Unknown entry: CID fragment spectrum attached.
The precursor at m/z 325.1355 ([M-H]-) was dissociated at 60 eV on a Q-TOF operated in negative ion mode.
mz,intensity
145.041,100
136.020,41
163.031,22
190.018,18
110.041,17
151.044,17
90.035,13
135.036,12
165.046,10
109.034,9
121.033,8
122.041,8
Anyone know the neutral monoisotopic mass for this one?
326.1431
Ion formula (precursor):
C19H18FN2O2-
List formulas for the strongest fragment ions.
190.018 C9H3FN2O2-; 163.031 C8H4FN2O-; 151.044 C8H6FNO-; 145.041 C8H5N2O-; 136.020 C7H3FNO-; 135.036 C7H4FN2-; 110.041 C6H5FN-; 90.035 C6H4N-
Formula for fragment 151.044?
C8H6FNO-
What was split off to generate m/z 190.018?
C10H15
What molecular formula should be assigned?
C19H19FN2O2
Unsaturation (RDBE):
11
Which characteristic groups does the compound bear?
amide; benzene ring; aryl fluoride
Tentative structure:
CC(=O)Nc1ccc(F)c(C(=O)N2CC(Cc3ccccc3)C2)c1
